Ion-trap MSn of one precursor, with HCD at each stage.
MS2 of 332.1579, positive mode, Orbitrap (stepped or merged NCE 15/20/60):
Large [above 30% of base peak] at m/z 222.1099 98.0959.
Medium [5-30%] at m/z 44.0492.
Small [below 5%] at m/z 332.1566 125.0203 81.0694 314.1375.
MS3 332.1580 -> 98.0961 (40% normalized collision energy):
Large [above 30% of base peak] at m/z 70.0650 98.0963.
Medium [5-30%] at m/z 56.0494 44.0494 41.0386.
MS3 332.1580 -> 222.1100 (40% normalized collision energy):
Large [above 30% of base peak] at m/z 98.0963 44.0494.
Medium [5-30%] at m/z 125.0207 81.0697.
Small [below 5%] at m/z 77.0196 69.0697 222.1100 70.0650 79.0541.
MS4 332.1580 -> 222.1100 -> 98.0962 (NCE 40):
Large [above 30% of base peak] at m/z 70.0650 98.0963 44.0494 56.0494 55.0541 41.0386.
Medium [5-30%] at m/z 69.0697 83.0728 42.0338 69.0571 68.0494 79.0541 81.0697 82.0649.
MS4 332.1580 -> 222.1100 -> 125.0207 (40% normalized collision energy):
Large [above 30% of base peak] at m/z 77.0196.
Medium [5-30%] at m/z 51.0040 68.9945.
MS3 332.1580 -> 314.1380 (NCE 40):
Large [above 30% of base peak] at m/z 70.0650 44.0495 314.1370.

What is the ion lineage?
C15H21F3N3O2+ -(C9H9F3N2O2)-> C6H12N+
C15H21F3N3O2+ -(C5H6N2O)-> C10H15F3NO+ -(C4H3F3O)-> C6H12N+
C15H21F3N3O2+ -(C5H6N2O)-> C10H15F3NO+ -(C6H11N)-> C4H4F3O+
{"adduct": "[M+H]+", "formula": "C15H20F3N3O2", "smiles": "Cc1cnc(OCC2CCCN(C(=O)CCC(F)(F)F)C2)nc1"}
